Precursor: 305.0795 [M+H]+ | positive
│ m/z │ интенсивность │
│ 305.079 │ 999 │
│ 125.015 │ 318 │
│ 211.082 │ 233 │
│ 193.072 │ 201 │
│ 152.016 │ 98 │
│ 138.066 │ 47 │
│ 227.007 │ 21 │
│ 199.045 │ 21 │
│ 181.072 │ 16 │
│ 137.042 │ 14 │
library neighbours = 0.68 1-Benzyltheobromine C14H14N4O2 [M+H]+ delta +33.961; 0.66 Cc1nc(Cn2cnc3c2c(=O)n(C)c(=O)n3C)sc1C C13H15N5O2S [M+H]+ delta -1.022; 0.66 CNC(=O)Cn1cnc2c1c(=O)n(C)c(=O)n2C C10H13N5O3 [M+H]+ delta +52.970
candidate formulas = C14H13ClN4O2 (-1.6 ppm), C12H17FN2O2S2 (+2.2 ppm), C13H17ClO6 (+2.8 ppm), C7H9F5N6O2 (+5.0 ppm); 36 CHNOPSFCl formulas within 5 ppm
formula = C14H13ClN4O2
precursor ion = C14H14ClN4O2+
fragments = 193.072 C8H9N4O2+; 125.015 C7H6Cl+
diagnostic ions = 125.015 = chlorobenzyl
rdbe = 10
smiles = c1(=O)c2c(ncn2C)n(C)c(=O)n1Cc1ccccc1Cl
instrument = Orbitrap ID-X
collision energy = NCE 20
